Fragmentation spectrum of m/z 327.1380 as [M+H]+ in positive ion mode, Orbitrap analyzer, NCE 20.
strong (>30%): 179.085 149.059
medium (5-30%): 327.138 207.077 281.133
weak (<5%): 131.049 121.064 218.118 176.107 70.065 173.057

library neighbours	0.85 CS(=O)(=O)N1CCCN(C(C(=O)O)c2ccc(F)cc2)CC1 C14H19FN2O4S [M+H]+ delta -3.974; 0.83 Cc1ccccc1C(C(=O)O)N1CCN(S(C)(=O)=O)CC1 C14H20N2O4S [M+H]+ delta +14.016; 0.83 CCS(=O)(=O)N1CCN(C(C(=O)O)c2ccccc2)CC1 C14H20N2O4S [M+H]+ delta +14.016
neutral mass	326.1300
formula	C15H22N2O4S
precursor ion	C15H23N2O4S+
fragments	281.133 C14H21N2O2S+, 179.085 C6H15N2O2S+, 149.059 C9H9O2+, 131.049 C9H7O+, 121.064 C8H9O+
smiles	C(C(=O)O)(c1ccccc1C)N1CCC(S(=O)(=O)NCC)C1
